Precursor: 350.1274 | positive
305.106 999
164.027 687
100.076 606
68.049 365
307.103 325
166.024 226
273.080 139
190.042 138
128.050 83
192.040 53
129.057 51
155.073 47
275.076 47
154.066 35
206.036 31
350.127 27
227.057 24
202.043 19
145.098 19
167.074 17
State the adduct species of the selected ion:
[M+H]+
Elemental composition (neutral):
C17H20ClN3O3
Give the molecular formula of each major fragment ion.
305.106 C16H18ClN2O2+; 164.027 C9H7ClN+; 100.076 C5H10NO+
Mass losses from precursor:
CH3NO (formamide (or NH3 + CO)) to 305.106
Compound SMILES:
COC1CC(C(N)=O)N(C(=O)CCn2ccc3cc(Cl)ccc32)C1
Instrument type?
Bruker timsTOF Pro 2
Energy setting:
20/40/60 eV combined
CCS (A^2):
171.5
